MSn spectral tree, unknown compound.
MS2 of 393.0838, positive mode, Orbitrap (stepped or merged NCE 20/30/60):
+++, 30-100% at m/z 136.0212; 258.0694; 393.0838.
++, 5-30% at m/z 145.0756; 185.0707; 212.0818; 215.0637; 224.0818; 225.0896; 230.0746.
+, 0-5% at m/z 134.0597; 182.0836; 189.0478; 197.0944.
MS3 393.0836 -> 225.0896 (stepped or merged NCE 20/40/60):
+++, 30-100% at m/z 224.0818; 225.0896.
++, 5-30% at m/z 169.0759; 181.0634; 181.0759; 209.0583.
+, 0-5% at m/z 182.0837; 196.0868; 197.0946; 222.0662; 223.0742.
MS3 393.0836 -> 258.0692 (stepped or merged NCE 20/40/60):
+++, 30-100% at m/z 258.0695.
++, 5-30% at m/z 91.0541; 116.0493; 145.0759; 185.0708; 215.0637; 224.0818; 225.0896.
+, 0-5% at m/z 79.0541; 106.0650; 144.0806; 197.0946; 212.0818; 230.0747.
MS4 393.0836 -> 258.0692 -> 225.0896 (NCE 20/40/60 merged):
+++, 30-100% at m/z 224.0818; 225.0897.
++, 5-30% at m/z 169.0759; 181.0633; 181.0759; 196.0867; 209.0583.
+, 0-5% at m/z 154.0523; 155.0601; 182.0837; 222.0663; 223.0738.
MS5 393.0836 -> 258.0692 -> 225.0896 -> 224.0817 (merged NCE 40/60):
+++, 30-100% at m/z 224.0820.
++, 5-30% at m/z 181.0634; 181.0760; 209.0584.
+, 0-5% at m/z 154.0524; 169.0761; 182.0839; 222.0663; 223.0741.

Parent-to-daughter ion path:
C20H17N4OS2+ -(C7H6NS2)-> C13H11N3O+
C20H17N4OS2+ -(C7H5NS)-> C13H12N3OS+ -(HS)-> C13H11N3O+ -(H)-> C13H10N3O+
Adduct: [M+H]+
Formula: C20H16N4OS2
Smiles: n1c2c(c(NC(=O)c3nc4ccccc4s3)n1-c1ccccc1C)CSC2
